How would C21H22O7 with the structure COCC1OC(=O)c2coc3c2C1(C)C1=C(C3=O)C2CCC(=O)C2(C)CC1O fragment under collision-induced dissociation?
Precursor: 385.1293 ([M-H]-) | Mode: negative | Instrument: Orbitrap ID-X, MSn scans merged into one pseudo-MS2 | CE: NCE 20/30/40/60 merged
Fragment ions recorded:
99.009,"0.05" (C4H3O3-) / 195.081,"0.03" (C14H11O-) / 209.060,"0.02" (C14H9O2-) / 222.068,"0.02" (C15H10O2-) / 223.076,"0.10" (C15H11O2-) / 224.084,"0.05" (C15H12O2-) / 239.107,"0.15" (C16H15O2-) / 250.062,"0.03" (C16H10O3-) / 251.070,"0.14" (C16H11O3-) / 252.078,"0.29" (C16H12O3-) / 267.101,"1.00" (C17H15O3-) / 281.081,"0.03" (C17H13O4-) / 326.114,"0.02" (C19H18O5-) / 341.137,"0.36" (C20H21O5-) / 385.127,"0.08" (C21H21O7-)
